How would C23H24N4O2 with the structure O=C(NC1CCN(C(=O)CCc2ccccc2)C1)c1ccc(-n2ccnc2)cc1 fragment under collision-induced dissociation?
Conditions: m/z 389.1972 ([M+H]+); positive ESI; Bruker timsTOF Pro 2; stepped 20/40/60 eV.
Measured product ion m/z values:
intense (>30%):
171.0557, 389.1980
moderate (5-30%):
91.0545, 105.0700, 116.0498, 143.0608, 144.0684, 188.0822, 255.1242, 257.1398
faint (<5%):
70.0656, 118.0653, 170.0716, 214.0979, 240.1149
